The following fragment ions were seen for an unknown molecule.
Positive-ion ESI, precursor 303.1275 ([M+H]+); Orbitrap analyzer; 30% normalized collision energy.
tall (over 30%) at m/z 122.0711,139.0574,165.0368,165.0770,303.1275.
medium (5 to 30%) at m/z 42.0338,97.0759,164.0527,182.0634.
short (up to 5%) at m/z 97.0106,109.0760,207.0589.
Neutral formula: C15H18N4OS
Q: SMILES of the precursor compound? Cc1nn(C)cc1C=NNC(=O)c1csc2c1CCCC2
Identified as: N'-[(E)-(1,3-dimethyl-1H-pyrazol-4-yl)methylidene]-4,5,6,7-tetrahydro-1-benzothiophene-3-carbohydrazide
